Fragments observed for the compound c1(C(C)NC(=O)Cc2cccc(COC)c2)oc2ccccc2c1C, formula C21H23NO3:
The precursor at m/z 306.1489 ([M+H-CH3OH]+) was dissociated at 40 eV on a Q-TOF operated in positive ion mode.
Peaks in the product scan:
91.054: 9 <C7H7+>; 103.055: 9 <C8H7+>; 120.081: 11 <C8H10N+>; 128.062: 14 <C10H8+>; 129.070: 9 <C10H9+>; 131.049: 78 <C9H7O+>; 131.086: 12 <C10H11+>; 148.076: 15 <C9H10NO+>; 159.081: 100 <C11H11O+>; 171.081: 31; 261.128: 12
CCS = 165.4
